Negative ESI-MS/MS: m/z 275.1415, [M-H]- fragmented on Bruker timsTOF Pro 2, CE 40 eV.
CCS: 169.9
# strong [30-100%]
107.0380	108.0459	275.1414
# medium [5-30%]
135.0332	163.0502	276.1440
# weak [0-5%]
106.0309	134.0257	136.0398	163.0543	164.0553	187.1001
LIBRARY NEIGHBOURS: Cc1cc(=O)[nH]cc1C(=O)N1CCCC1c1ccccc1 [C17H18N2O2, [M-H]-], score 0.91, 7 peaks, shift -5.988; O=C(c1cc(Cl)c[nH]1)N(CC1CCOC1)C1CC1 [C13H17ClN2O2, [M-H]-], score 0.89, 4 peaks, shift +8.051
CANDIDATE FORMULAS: C15H20N2O3 (+5.0 ppm), C13H22F2N2S (+5.8 ppm), C10H18F2N6O (-8.1 ppm), C9H21N6O2P (+8.7 ppm); 15 CHNOPSFCl formulas within 10 ppm
FORMULA: C15H20N2O3
SMILES: Cc1cc(=O)[nH]cc1C(=O)N1CCOC2(CCCC2)C1
